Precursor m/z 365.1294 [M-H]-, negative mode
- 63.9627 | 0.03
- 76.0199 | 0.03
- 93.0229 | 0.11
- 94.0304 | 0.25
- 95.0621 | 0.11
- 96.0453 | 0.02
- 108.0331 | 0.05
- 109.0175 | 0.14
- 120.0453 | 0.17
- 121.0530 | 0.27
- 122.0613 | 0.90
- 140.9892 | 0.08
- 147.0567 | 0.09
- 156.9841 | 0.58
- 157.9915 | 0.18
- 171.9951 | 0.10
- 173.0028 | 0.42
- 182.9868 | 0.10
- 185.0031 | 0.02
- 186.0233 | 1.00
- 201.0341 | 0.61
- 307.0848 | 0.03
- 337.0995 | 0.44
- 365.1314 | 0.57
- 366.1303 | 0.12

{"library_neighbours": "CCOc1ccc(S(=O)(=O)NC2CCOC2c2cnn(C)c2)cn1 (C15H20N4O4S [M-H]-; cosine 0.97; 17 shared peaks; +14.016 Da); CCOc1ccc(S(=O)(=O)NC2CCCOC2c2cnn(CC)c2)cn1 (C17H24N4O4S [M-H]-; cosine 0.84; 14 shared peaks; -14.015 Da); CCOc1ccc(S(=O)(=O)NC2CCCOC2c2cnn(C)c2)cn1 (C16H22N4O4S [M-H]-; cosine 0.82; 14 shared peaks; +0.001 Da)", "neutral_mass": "366.1362", "candidate_formulas": "C16H22N4O4S (+1.4 ppm), C17H18N8S (-2.3 ppm), C17H23N2O5P (+6.1 ppm); 94 CHNOPSFCl formulas within 10 ppm", "formula": "C16H22N4O4S", "smiles": "CCOc1ccc(S(=O)(=O)NC2CCOC2c2cnn(CC)c2)cn1", "instrument": "Bruker timsTOF Pro 2", "collision_energy": "40 eV", "ccs": "187.9"}
